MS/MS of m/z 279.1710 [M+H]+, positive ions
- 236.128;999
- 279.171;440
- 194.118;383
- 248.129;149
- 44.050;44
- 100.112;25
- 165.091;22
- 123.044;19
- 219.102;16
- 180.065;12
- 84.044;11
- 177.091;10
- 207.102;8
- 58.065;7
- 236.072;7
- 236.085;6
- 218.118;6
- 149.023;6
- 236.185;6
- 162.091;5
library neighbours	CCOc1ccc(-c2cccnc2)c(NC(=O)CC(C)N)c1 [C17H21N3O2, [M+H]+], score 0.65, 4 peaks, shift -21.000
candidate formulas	C15H22N2O3 (+2.4 ppm), C13H27O4P (-3.5 ppm), C14H27ClO3 (-4.1 ppm); 6 CHNOPSFCl formulas within 5 ppm
formula	C15H22N2O3
precursor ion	C15H23N2O3+
fragments	248.129 C14H18NO3+, 236.128 C13H18NO3+, 194.118 C11H16NO2+
rdbe	6
smiles	CNCCC(=O)N1CCc2cc(OC)c(OC)cc2C1
instrument	Orbitrap ID-X
collision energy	NCE 20
